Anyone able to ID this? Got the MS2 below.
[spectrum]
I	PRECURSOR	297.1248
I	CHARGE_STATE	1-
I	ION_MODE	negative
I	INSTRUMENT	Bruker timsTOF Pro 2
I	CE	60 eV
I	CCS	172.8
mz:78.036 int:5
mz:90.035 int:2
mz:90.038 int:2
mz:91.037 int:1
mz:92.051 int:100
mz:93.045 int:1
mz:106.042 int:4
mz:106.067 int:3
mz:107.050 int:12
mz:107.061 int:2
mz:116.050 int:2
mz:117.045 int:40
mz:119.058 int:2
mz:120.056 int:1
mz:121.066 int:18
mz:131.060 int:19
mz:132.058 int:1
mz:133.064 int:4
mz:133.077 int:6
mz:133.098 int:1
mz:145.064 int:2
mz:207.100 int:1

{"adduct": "[M-H]-", "formula": "C17H18N2O3", "smiles": "Cc1ccc2c(c1)CN(Cc1ncccc1C(=O)O)CCO2"}
